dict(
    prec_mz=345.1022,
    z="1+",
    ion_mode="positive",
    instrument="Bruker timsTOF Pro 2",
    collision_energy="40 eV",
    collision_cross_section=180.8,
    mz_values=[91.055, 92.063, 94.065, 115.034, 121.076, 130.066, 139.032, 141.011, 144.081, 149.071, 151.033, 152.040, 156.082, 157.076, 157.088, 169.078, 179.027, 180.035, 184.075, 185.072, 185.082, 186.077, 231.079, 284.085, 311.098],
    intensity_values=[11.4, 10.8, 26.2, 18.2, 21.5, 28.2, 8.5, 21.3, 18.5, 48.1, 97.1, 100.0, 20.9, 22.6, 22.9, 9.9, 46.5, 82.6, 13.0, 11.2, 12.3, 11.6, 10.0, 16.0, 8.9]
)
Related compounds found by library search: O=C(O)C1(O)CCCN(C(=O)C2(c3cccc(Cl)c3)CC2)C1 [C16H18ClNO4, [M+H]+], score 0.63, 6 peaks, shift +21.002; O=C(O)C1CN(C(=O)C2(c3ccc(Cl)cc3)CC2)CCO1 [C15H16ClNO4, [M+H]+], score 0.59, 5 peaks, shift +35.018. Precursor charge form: [M+H]+. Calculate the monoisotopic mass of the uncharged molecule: 344.0943. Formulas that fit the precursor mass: C16H16N4O3S (+1.8 ppm), C8H17F5N4O3S (+2.2 ppm), C21H13FN2O2 (-3.4 ppm), C23H17ClO (-5.4 ppm), C18H14F2N2O3 (-6.8 ppm); 94 CHNOPSFCl formulas within 10 ppm. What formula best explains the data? C16H16N4O3S. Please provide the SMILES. Cc1ccc([N+](=O)[O-])c(C)c1NCc1cc(=O)n2c(C)csc2n1.
